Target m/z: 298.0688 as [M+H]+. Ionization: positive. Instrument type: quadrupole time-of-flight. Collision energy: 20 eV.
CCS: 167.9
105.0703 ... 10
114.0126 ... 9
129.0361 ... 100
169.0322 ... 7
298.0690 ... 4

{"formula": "C12H15N3O2S2", "smiles": "c1c(S(=O)(=O)Nc2n[nH]cc2SC)ccc(C)c1C"}
